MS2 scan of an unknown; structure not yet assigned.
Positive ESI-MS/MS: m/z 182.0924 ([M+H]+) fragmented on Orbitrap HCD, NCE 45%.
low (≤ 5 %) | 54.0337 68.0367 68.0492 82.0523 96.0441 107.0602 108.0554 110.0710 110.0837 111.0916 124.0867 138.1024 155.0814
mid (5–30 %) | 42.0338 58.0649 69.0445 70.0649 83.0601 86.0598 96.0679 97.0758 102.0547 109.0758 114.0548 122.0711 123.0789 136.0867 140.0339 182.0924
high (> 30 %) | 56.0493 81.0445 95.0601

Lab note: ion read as [M+H]+, so M = 182.0924 - 1.0073 = 181.0851 Da.
Within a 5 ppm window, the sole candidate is C8H11N3O2 (error 0.0 ppm, RDBE 5).
Sub-formulas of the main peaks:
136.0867 C7H10N3+, loss of formic acid (or H2O + CO) (CH2O2)
123.0789 C6H9N3+, loss of C2H3O2
95.0601 C5H7N2+, loss of C3H5NO2
81.0445 C4H5N2+, loss of C4H7NO2
56.0493 C3H6N+, loss of C5H6N2O2
Fragments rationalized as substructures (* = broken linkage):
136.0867 *CN1CCn2ccnc2C1
123.0789 *N1CCn2ccnc2C1
Note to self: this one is C(=O)(O)CN1CCn2ccnc2C1, C8H11N3O2.
